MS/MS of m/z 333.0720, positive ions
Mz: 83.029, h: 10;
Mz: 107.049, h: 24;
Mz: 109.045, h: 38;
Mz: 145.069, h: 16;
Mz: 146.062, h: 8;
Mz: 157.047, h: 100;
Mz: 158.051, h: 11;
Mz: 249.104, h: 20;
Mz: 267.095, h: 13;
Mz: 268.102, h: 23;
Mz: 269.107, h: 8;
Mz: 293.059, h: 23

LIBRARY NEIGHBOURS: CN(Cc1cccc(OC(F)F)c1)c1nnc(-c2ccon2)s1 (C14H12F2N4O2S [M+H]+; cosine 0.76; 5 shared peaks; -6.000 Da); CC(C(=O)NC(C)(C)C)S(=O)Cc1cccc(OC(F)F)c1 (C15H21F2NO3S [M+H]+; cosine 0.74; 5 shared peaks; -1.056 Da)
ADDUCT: [M+H]+
NEUTRAL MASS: 332.0642
CANDIDATE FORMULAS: C13H14F2N2O4S (+1.5 ppm), C8H9F5N6O3 (-2.7 ppm), C13H14F6OS (-6.7 ppm), C12H17Cl2F3N2O (-6.9 ppm); 97 CHNOPSFCl formulas within 10 ppm
FORMULA: C13H14F2N2O4S
FRAGMENTS: 293.059 C13H13N2O4S+, 157.047 C8H7F2O+, 109.045 C7H6F+, 107.049 C7H7O+
SMILES: CCc1nnc(CS(=O)(=O)Cc2cccc(OC(F)F)c2)o1
INSTRUMENT: Bruker timsTOF Pro 2
COLLISION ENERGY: 20/40/60 eV combined
CCS: 162.4
